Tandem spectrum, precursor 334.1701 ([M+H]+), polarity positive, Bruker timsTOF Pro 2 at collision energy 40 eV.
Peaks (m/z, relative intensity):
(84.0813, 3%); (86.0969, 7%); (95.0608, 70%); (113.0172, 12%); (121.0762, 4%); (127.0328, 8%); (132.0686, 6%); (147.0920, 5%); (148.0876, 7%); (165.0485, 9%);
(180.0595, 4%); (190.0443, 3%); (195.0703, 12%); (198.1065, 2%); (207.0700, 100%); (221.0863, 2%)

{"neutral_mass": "333.1623", "precursor_ion": "C16H24N5OS+", "fragments": "207.0700 C9H11N4S+, 195.0703 C8H11N4S+, 95.0608 C5H7N2+", "diagnostic_ions": "84.0813 = tetrahydropyridinium (piperidine type)", "formula": "C16H23N5OS", "rdbe": "8", "groups": "amide, tertiary amine, piperidine, pyrazole, thiazole", "smiles": "Cn1cc(CCC(=O)Nc2nc(CN3CCCCC3)cs2)cn1"}
